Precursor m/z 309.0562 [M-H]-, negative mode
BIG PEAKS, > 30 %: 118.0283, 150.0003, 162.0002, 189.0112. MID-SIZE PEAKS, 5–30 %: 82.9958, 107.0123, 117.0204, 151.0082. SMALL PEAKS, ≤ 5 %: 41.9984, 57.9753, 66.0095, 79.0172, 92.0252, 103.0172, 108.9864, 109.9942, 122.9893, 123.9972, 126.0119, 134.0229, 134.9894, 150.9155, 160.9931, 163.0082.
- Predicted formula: C14H10N6OS
- What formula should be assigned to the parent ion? C14H9N6OS-
- What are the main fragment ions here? 163.0082 C6H3N4S-; 151.0082 C5H3N4S-; 150.0003 C5H2N4S-; 118.0283 C5H2N4-; 117.0204 C5HN4-
- SMILES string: c1ccc(-c2nnc(CSc3ncnc4nc[nH]c34)o2)cc1
- Which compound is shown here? 6-{[(5-phenyl-1,3,4-oxadiazol-2-yl)methyl]sulfanyl}-9H-purine
- Which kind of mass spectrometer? Orbitrap ID-X
- Collision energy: NCE 60
